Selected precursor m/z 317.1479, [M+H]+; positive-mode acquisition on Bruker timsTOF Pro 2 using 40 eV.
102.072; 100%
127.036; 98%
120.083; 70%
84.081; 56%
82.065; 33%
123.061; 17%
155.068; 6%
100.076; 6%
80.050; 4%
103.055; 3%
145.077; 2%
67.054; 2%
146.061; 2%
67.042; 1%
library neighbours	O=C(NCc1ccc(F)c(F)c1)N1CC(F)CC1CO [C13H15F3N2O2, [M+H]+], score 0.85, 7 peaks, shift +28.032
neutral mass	316.1399
formula	C15H19F3N2O2
rdbe	6
name	N-[1-(2,4-difluorophenyl)propyl]-4-fluoro-2-(hydroxymethyl)pyrrolidine-1-carboxamide
smiles	CCC(NC(=O)N1CC(F)CC1CO)c1ccc(F)cc1F
